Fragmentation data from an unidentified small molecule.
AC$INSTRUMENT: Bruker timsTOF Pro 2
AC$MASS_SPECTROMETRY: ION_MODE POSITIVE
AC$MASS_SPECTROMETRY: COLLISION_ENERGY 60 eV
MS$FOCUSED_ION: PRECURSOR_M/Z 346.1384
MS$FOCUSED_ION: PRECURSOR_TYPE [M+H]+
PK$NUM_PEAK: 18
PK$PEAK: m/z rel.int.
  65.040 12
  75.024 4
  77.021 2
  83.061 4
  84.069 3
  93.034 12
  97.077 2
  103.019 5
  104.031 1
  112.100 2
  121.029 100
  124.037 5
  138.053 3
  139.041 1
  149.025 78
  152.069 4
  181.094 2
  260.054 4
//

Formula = C15H18F3N3O3
Groups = carboxylic acid; amide; secondary amine; tertiary amine; benzene ring; piperazine; trifluoromethyl
Smiles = c1c(C(=O)O)cccc1C(=O)NCC(N1CCNCC1)C(F)(F)F
